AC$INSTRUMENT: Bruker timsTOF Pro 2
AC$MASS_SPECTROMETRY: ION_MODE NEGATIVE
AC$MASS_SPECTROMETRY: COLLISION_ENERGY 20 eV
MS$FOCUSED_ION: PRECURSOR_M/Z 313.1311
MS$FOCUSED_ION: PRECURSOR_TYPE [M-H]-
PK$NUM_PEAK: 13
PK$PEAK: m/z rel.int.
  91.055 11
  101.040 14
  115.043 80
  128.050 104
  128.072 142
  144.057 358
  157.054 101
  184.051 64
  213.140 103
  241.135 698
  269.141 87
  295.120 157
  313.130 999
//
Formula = C16H18N4O3
Smiles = c1c(-c2ccccc2)nnn1CC(=O)N1CCCCC1C(=O)O
